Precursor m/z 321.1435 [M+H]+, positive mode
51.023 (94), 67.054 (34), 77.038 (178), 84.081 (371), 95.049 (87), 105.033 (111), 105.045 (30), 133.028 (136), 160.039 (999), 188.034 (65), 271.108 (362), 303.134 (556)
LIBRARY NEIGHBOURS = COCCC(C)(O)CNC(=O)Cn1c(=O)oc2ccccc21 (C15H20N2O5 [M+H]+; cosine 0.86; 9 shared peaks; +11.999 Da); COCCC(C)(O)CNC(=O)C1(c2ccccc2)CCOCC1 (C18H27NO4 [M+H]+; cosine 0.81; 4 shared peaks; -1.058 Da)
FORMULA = C16H20N2O5
PRECURSOR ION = C16H21N2O5+
SMILES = COCCC(C)(O)CNC(=O)CN1C(=O)c2ccccc2C1=O
INSTRUMENT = Orbitrap ID-X, MSn scans merged into one pseudo-MS2
COLLISION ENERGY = merged NCE 15/20/40/60
